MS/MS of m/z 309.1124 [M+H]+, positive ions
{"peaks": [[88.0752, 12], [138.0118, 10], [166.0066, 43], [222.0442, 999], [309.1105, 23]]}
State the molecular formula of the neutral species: C12H16N6O2S
Product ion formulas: 222.0442 C8H8N5OS+
What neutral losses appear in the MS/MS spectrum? C4H9NO (morpholine) to 222.0442
Can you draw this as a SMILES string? CCn1nnc2c(SCC(=O)N3CCOCC3)ncnc21
Instrument: Orbitrap ID-X
Which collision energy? NCE 20%
